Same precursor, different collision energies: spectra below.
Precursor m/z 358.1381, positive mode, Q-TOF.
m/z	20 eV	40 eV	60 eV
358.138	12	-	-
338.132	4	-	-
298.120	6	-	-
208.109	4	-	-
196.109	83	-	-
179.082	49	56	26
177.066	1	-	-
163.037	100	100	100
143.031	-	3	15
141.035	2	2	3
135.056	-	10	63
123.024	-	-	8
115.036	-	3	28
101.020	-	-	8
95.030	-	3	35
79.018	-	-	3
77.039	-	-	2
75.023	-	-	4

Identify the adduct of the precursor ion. [M+H]+
Which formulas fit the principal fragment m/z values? 196.109 C9H14N3O2+; 163.037 C7H6F3O+; 115.036 C6H5F2+
Formula: C16H18F3N3O3
Connectivity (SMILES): c1oc(C)c(CNC(=O)c2n[nH]c3c2CC(C)OC3C)c1C(F)(F)F
